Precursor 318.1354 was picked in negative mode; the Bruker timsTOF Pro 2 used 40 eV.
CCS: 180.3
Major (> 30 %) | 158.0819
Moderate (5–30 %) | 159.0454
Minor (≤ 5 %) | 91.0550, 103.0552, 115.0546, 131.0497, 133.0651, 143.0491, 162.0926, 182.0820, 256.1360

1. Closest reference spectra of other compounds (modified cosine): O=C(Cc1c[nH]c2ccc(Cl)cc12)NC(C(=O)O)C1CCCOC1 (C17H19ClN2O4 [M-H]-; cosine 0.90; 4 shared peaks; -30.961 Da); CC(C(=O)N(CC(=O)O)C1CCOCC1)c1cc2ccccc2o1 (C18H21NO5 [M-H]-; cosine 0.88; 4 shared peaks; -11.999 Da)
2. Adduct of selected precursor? [M-H]-
3. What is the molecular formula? C17H21NO5
4. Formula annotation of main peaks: 159.0454 C10H7O2-; 158.0819 C7H12NO3-; 133.0651 C9H9O-; 131.0497 C9H7O-; 115.0546 C9H7-
5. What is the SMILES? O=C(O)CN(C(=O)CC1OCc2ccccc21)C1CCOCC1
